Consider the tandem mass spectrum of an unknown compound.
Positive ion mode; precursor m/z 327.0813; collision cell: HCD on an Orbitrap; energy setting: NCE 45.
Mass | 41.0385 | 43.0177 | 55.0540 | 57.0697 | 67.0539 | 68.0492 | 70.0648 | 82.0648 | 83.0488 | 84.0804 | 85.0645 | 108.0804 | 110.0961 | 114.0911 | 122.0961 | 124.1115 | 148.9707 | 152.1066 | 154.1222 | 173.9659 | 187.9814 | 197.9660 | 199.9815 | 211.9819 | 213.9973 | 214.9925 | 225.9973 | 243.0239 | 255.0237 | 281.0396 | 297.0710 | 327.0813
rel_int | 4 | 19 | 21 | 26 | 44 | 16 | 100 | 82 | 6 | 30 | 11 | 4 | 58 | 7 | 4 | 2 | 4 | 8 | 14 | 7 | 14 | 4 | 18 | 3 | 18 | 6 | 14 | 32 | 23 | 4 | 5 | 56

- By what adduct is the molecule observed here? [M+H]+
- What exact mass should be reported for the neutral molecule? 326.0742
- What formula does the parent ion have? C13H20BrN4O+
- Main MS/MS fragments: 110.0961 C7H12N+; 82.0648 C5H8N+; 70.0648 C4H8N+
- How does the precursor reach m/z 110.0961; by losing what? C6H8BrN3O
- Predicted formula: C13H19BrN4O
- Count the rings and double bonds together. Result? 6
- Detected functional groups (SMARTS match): tertiary amine, aniline nitrogen, pyrrolidine, pyrimidine, aryl bromide
- Record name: 5-bromo-N-[1-(oxan-4-yl)pyrrolidin-3-yl]pyrimidin-2-amine
- In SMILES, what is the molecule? Brc1cnc(NC2CCN(C3CCOCC3)C2)nc1
